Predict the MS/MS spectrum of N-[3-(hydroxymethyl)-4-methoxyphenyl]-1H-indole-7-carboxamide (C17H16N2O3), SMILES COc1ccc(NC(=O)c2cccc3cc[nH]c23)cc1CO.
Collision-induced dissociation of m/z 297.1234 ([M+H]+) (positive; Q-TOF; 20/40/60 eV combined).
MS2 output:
297.124 (16) [C17H17N2O3+]
279.113 (60) [C17H15N2O2+]
249.103 (11) [C16H13N2O+]
248.093 (9) [C16H12N2O+]
225.065 (5)
219.082 (5)
162.056 (12) [C9H8NO2+]
158.061 (5)
144.045 (100) [C9H6NO+]
141.044 (8) [C9H5N2+]
116.050 (61) [C8H6N+]
89.039 (18) [C7H5+]
